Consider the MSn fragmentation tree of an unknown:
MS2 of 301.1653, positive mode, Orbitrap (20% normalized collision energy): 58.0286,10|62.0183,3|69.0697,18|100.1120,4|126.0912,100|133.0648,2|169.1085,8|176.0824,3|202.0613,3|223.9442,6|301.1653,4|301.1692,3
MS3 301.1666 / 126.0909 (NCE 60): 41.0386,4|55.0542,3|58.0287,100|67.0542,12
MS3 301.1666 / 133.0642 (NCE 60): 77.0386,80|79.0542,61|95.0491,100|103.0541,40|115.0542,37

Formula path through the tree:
C16H21N4O2+, minus C9H9N3O gives C7H12NO+
{"adduct": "[M+H]+", "formula": "C16H20N4O2", "smiles": "CN(C(=O)NCc1noc(-c2ccccc2)n1)C1CCCC1"}
